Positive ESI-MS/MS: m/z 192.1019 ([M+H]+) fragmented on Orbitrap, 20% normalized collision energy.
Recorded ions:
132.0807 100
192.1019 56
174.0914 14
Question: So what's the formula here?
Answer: C11H13NO2
Question: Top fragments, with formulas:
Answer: 174.0914 C11H12NO+; 132.0807 C9H10N+
Question: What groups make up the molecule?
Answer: carboxylic acid, aniline nitrogen, benzene ring
Question: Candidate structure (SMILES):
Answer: CN1CC(CC(=O)O)c2ccccc21
